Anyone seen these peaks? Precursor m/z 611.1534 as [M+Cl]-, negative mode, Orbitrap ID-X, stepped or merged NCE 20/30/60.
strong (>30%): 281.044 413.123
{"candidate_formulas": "C28H32O13 (-0.5 ppm), C20H36N2O15S (+0.6 ppm), C25H24F4N8O4 (-2.9 ppm); 370 CHNOPSFCl formulas within 5 ppm", "formula": "C28H32O13", "class": "Lignans, neolignans and related compounds > Lignan glycosides", "np_class": "Shikimates and Phenylpropanoids > Lignans", "groups": "lactone; alcohol; methoxy; glycoside; benzene ring", "smiles": "COc1cc(C2c3cc4c(c(OC5OC(CO)C(O)C(O)C5O)c3CC3COC(=O)C32)OCO4)cc(OC)c1OC", "name": "(-)-beta-Peltatin-5-o-beta-D-glucopyranoside", "reported_from": "Podophyllum peltatum"}
